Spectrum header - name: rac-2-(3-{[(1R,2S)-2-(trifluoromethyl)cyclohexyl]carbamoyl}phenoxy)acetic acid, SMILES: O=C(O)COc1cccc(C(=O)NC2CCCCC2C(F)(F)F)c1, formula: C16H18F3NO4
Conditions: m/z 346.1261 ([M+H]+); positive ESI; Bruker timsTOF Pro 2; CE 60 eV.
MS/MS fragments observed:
77.0396 = 100, 79.0554 = 51, 91.0553 = 23, 93.0340 = 10, 94.0664 = 11, 95.0305 = 12, 105.0341 = 24, 107.0501 = 23, 109.0290 = 16, 109.0455 = 62, 111.0616 = 41, 121.0292 = 9, 122.0606 = 37, 132.0452 = 9, 151.0401 = 10, 179.0348 = 18
Collision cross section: 176.0
